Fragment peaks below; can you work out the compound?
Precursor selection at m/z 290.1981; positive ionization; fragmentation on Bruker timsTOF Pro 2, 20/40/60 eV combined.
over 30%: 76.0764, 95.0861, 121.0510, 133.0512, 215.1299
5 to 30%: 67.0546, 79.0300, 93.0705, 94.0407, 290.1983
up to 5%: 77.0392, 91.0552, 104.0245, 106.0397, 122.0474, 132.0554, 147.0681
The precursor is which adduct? [M+H]+. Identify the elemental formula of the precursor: C15H24N5O+. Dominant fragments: 215.1299 C12H15N4+; 133.0512 C6H5N4+; 95.0861 C7H11+. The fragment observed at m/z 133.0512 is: C6H5N4+. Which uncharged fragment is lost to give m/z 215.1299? C3H9NO. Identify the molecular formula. C15H23N5O. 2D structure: C1CCCC(CNc2nccnc2C#N)(N(C)CCO)C1. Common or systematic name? 3-[({1-[(2-hydroxyethyl)(methyl)amino]cyclohexyl}methyl)amino]pyrazine-2-carbonitrile.
